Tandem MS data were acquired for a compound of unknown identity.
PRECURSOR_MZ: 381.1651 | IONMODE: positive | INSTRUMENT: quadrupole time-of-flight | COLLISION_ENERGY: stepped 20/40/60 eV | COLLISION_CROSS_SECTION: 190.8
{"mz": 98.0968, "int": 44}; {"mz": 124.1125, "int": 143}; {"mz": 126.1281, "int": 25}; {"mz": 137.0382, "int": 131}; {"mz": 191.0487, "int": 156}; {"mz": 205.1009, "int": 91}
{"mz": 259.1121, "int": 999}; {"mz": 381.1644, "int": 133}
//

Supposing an [M+H]+ ion, M works out to 381.1651 - 1.0073 = 380.1578 Da.
Taking C19H25FN2O3S from the 103 candidates at 10 ppm (+2.2 ppm error, RDBE 8).
Assigned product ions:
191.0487 C6H11N2O3S+, loss of C13H15F
137.0382 C3H9N2O2S+, loss of C16H17FO
98.0968 C6H12N+, loss of C13H14FNO3S
The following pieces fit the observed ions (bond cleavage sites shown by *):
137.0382 *NS(=O)(=O)C1CN(*)C1
The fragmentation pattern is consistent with O=C(C1CCC1c1ccc(F)cc1)N1CC(S(=O)(=O)NC2CCCC2)C1, formula C19H25FN2O3S.
